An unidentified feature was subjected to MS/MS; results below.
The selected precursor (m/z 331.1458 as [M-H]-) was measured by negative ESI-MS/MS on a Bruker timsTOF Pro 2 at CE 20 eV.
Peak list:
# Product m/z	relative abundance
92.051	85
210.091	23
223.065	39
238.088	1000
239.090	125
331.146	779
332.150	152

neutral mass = 332.1525
formula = C21H20N2O2
rdbe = 13
groups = amide; methoxy; aniline nitrogen; benzene ring
smiles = c1ccccc1NC(=O)c1ccccc1NCc1cccc(OC)c1
